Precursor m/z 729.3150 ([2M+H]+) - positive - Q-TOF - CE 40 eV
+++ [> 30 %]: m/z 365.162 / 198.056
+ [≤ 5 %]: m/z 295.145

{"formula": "C20H20N4O3", "groups": "amide, benzene ring, pyridine", "smiles": "O=C(c1ccc(Oc2cccnc2)cc1)N1CCCCCC1c1ncon1"}
